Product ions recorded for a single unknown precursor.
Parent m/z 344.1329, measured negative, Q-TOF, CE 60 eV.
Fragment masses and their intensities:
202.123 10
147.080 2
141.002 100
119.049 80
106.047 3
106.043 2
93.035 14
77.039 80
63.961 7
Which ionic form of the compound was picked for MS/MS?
[M-H]-
What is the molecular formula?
C19H23NO3S
In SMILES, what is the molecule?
O=S(=O)(c1ccccc1)N1CCC(CCc2ccc(O)cc2)CC1
Name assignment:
4-{2-[1-(benzenesulfonyl)piperidin-4-yl]ethyl}phenol
